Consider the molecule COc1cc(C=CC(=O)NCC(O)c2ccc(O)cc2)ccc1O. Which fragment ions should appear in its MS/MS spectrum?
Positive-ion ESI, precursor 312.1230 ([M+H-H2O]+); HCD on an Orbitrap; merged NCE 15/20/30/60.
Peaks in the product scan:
above 30% of base peak | 117.0333, 177.0549
5-30% | 89.0383, 145.0284, 149.0596, 312.1235
below 5% | 134.0360, 145.0648
